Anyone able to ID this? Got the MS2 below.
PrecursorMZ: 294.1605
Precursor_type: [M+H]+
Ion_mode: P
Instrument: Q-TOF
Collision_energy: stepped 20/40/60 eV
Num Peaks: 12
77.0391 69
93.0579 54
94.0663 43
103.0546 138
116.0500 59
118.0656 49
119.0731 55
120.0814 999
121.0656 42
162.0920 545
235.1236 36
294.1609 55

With [M+H]+ as the ion type, we get M = 294.1605 - 1.0073 = 293.1532.
At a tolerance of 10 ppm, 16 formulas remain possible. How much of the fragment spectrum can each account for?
C18H19N3O +1.4 ppm, 98%
C15H20FN3O2 -2.5 ppm, 98%
C8H17F2N9O +2.8 ppm, 88%
C16H24NO2P -4.2 ppm, 96%
C17H24ClNO -4.8 ppm, 96%
Equal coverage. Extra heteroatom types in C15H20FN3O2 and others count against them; C18H19N3O stands (+1.4 ppm, RDBE 11).
Fragment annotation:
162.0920 C10H12NO+, loss of C8H8N2
120.0814 C8H10N+, loss of C10H10N2O
116.0500 C8H6N+, loss of C10H14N2O
103.0546 C8H7+, loss of C10H13N3O
77.0391 C6H5+, loss of C12H15N3O; phenyl
Here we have N-[4-(2-{[(4-cyanophenyl)methyl]amino}ethyl)phenyl]acetamide, C18H19N3O, whose SMILES is CC(=O)Nc1ccc(CCNCc2ccc(C#N)cc2)cc1.
